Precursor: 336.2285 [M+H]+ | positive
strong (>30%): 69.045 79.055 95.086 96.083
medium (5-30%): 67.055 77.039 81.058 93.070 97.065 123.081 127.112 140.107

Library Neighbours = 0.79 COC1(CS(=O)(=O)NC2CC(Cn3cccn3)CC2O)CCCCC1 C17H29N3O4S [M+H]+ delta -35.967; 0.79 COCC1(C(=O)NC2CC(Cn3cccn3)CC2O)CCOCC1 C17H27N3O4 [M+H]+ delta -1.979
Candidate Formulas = C18H29N3O3 (+1.0 ppm), C16H34NO4P (-3.9 ppm), C11H26FN9O2 (+5.6 ppm); 16 CHNOPSFCl formulas within 10 ppm
Formula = C18H29N3O3
Rdbe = 6
Groups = amide, alcohol, methoxy, imidazole
Smiles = COC1(C(=O)NC2CC(Cn3ccnc3)CC2O)CCCCCC1
Instrument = Bruker timsTOF Pro 2
Collision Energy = 60 eV
Ccs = 190.1
